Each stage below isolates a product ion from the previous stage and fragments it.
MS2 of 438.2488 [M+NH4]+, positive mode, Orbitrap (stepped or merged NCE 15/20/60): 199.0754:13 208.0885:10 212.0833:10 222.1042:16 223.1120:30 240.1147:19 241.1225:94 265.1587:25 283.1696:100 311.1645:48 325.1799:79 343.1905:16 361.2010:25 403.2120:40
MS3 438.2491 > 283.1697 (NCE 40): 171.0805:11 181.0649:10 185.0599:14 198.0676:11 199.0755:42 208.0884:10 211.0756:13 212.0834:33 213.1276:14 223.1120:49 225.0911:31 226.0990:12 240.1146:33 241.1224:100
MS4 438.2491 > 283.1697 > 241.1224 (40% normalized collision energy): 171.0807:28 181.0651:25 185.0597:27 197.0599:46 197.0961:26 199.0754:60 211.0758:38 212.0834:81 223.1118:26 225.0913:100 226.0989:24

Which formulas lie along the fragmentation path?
C23H36NO7+ -(C4H13NO5)-> C19H23O2+ -(C3H6)-> C16H17O2+
- What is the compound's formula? C23H32O7
- Class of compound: Diterpenoids
- Molecular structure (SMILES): COC(=O)C1(C)CCC(O)C2(C)c3cc(O)c(C(C)C)cc3C(O)C(OC(C)=O)C12
